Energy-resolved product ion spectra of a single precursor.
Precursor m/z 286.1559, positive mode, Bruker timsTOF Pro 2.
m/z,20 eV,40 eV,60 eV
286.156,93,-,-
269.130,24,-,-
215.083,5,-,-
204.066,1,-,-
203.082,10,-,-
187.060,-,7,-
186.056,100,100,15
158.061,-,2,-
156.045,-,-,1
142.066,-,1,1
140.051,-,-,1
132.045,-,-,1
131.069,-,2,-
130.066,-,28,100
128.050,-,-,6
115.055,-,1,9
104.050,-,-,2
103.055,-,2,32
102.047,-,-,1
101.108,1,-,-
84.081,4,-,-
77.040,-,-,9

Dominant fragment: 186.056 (C11H8NO2+) at low energy, 130.066 (C9H8N+) at high energy.
Anyone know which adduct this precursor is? [M+H]+. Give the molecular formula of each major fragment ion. 269.130 C16H17N2O2+, 203.082 C11H11N2O2+, 186.056 C11H8NO2+, 130.066 C9H8N+. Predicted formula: C16H19N3O2. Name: 3-(4-aminopiperidine-1-carbonyl)-4-methylquinolin-2-ol. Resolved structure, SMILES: C1CC(N)CCN1C(=O)c1c(O)nc2ccccc2c1C.
